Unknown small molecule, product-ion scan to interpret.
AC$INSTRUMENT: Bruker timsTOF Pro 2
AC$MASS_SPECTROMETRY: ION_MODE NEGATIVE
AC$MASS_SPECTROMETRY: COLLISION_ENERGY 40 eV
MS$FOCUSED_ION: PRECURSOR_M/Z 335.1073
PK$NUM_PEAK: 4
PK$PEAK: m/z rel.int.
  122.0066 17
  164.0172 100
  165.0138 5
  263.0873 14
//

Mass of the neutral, [M-H]- basis: 335.1073 + 1.0073 = 336.1146 Da
Mass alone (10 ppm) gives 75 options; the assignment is C16H20N2O4S, error +0.6 ppm, RDBE 8.
Interpretation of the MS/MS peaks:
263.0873 C13H15N2O2S-, loss of C3H4O2
164.0172 C8H6NOS-, loss of C8H13NO3
122.0066 C6H4NS-, loss of C10H15NO4
Pieces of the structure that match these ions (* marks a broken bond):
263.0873 *N(CC(C)C)C(=O)c1ccc2c(c1)NC(=O)CS2
164.0172 *c1ccc2c(c1)NC(=O)CS2
Conclusion: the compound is CC(C)CN(CCC(=O)O)C(=O)c1ccc2c(c1)NC(=O)CS2, formula C16H20N2O4S.
